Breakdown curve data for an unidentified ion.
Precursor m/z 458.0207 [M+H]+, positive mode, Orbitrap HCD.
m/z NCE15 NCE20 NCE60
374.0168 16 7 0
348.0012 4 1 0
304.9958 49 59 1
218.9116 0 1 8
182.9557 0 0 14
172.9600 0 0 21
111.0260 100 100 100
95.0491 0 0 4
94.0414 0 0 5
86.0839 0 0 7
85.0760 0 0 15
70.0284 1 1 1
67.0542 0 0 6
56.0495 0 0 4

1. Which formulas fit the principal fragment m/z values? 374.0168 C13H17BrN3O3S+; 304.9958 C10H14BrN2O2S+; 111.0260 C6H7S+; 85.0760 C4H9N2+
2. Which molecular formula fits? C17H20BrN3O3S2
3. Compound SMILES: CC(NC(=O)N1CCN(S(=O)(=O)c2cccc(Br)c2)CC1)c1cccs1
